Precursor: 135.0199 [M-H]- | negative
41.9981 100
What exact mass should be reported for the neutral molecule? 136.0273. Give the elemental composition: C6H4N2O2. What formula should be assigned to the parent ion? C6H3N2O2-. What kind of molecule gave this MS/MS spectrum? Organoheterocyclic compounds > Diazines > Pyrimidines and pyrimidine derivatives. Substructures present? pyrimidine; alkyne. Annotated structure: C#Cc1c[nH]c(=O)[nH]c1=O. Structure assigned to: Eniluracil. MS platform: Orbitrap ID-X. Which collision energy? NCE 60.
